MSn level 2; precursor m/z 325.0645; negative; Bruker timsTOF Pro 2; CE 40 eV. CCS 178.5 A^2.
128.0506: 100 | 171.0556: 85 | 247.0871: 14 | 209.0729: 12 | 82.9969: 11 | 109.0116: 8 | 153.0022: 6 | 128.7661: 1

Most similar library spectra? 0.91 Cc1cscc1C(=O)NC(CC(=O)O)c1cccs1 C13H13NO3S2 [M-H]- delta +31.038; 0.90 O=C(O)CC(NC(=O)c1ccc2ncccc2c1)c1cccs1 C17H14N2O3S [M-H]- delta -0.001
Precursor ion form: [M-H]-
Which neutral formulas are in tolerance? C20H10F4 (-0.3 ppm), C17H14N2O3S (-2.3 ppm), C14H24Cl2S2 (+6.5 ppm), C15H11FN6S (-9.9 ppm); 91 CHNOPSFCl formulas within 10 ppm
Give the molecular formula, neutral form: C17H14N2O3S
What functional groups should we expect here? carboxylic acid, amide, benzene ring, pyridine, thiophene
What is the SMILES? O=C(O)CC(NC(=O)c1cncc2ccccc12)c1cccs1
